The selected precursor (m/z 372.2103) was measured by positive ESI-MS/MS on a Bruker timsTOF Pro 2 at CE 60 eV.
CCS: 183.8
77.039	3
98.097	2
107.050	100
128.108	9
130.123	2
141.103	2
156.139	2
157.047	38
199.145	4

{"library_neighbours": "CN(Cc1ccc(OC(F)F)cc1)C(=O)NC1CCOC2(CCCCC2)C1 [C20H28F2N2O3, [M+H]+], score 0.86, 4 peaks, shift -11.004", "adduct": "[M+H]+", "neutral_mass": "371.2020", "formula": "C18H27F2N3O3", "precursor_ion": "C18H28F2N3O3+", "fragments": "199.145 C10H19N2O2+; 157.047 C8H7F2O+; 128.108 C7H14NO+", "smiles": "CC1CN(CCCNC(=O)NCc2ccc(OC(F)F)cc2)CC(C)O1"}
